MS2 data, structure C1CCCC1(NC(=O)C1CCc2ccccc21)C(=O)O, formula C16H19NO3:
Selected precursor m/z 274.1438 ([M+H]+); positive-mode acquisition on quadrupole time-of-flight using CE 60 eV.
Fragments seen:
84.082 195 C5H10N+
91.055 479 C7H7+
115.055 897 C9H7+
117.071 999 C9H9+
